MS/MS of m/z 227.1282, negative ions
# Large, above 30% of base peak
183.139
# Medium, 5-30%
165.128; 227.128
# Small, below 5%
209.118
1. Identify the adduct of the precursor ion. [M-H]-
2. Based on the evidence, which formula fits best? C12H20O4
3. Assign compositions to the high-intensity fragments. 183.139 C11H19O2-; 165.128 C11H17O-
4. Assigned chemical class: Lipids and lipid-like molecules > Fatty Acyls > Fatty acids and conjugates
5. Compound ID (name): Traumatic acid
6. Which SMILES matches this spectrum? C(CCCCCCC=CC(=O)O)CC(=O)O
7. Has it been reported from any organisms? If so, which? Meehania urticifolia
8. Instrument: Orbitrap ID-X
9. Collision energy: 20% (normalized)
